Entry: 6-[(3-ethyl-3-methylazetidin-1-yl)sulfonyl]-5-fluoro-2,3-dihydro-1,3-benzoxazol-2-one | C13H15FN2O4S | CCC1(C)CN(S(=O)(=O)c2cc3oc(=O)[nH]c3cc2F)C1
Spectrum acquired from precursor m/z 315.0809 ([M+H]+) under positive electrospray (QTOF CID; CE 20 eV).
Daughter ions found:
83.086	4
100.113	11
152.015	6
168.010	6
215.977	100
217.975	7
245.003	38
315.081	58
